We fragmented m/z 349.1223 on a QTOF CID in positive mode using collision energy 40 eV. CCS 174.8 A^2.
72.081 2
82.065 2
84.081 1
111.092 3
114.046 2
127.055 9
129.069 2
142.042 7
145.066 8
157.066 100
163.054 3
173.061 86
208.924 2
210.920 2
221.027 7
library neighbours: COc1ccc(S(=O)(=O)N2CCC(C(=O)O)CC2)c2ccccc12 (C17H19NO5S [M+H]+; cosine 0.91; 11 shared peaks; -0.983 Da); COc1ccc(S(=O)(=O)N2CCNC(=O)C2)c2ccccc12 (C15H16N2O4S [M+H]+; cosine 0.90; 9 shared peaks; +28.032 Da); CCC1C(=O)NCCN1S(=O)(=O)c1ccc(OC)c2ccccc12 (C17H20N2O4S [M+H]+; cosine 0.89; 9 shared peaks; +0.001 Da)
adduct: [M+H]+
neutral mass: 348.1144
formula: C17H20N2O4S
groups: amide, methoxy, sulfonamide, benzene ring, piperidine
smiles: COc1ccc(S(=O)(=O)N2CCC(C(N)=O)CC2)c2ccccc12
